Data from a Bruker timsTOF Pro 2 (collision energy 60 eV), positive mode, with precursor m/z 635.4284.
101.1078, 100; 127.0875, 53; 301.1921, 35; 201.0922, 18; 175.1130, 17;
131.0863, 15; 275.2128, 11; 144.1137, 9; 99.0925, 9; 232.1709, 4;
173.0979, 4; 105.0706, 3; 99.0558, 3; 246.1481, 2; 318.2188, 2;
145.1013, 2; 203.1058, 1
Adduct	[2M+H]+
Formula	C18H27N3O2
Groups	amide; urea; benzene ring
Smiles	Cc1ccc(CCCCC(=O)N2CCCN(C(N)=O)CC2)cc1
